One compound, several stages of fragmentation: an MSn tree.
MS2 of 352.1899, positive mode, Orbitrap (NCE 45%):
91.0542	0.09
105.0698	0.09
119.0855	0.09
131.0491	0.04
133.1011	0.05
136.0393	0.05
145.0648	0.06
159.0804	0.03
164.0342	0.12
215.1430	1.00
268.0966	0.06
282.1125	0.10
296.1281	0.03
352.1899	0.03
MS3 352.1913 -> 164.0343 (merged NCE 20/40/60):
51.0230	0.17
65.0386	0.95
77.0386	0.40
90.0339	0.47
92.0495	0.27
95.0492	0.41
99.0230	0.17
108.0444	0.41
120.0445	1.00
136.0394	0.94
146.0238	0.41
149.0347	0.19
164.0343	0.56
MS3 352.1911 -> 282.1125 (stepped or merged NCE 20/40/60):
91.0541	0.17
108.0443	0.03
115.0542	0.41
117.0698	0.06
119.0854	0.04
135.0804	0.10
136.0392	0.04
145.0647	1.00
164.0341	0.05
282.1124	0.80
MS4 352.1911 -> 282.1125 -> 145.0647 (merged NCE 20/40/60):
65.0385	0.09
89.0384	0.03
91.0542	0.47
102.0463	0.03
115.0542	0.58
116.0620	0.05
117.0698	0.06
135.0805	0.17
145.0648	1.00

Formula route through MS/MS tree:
C22H26NO3+ -(C14H20)-> C8H6NO3+
C22H26NO3+ -(C5H10)-> C17H16NO3+ -(C7H7NO2)-> C10H9O+
Give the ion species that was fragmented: [M+H]+. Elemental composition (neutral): C22H25NO3. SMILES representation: CC1(C)CCC(C)(C)c2cc(C(=O)Nc3ccc(C(=O)O)cc3)ccc21.
